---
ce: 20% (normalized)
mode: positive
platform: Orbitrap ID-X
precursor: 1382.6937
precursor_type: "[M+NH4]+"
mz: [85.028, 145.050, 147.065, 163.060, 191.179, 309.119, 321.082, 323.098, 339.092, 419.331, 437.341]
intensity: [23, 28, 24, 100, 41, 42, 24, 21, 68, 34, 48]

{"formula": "C65H104O30", "smiles": "CCCC=CC(=O)OC1CC(C)(C)CC2C13C(O)CC1(C)C4(C)CCC5C(C)(C)C(OC6OC(C(=O)O)C(O)C(OC7OC(CO)C(O)C(O)C7OC7OC(C)C(O)C(O)C7OC7OCC(O)(CO)C7O)C6OC6OC(CO)C(O)C(O)C6O)CCC5(C)C4CCC21OC3O"}
